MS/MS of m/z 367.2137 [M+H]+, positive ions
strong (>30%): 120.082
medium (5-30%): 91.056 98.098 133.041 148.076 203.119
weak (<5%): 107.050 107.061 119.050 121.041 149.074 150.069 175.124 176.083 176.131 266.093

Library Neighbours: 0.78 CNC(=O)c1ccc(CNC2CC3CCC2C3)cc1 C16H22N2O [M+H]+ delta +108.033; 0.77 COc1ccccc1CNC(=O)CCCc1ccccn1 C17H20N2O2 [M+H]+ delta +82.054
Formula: C21H26N4O2
Fragments: 203.119 C12H15N2O+, 148.076 C9H10NO+, 120.082 C8H10N+
Diagnostic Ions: 91.056 = benzyl/tropylium
Rdbe: 11
Name: N-{[4-(methylcarbamoyl)phenyl]methyl}-6-(4-methylpiperidin-1-yl)pyridine-3-carboxamide
Smiles: CNC(=O)c1ccc(CNC(=O)c2ccc(N3CCC(C)CC3)nc2)cc1
Instrument: Bruker timsTOF Pro 2
Collision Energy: 60 eV
Ccs: 186.9
